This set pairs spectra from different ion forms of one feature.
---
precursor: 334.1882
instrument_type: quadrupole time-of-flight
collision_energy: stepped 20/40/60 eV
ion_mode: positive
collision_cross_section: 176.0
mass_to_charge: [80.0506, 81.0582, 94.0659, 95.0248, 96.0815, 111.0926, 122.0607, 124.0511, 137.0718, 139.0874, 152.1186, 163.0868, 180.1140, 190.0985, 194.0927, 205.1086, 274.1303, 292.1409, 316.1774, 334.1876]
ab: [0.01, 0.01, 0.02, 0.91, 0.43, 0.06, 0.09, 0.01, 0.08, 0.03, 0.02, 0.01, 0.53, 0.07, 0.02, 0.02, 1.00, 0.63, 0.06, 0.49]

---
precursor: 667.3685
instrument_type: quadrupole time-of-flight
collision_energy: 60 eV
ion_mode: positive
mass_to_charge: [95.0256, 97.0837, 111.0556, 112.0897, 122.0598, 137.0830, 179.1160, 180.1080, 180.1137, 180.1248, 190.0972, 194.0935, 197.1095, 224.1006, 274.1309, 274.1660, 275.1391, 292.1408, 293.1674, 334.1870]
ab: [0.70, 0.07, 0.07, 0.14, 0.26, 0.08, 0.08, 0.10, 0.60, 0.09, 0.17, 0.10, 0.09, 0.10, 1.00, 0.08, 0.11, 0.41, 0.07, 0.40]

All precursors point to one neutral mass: 333.1809 from 334.1882 as [M+H]+, 333.1806 from 667.3685 as [2M+H]+.
FORMULA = C16H23N5O3
FRAGMENTS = from the [2M+H]+ precursor, 334.1870 C16H24N5O3+; 292.1408 C13H18N5O3+; 274.1309 C13H16N5O2+; 180.1137 C9H14N3O+; 95.0256 C4H3N2O+
SMILES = Cc1noc(CC2(O)CCCN(C(=O)c3ccnn3C(C)C)C2)n1
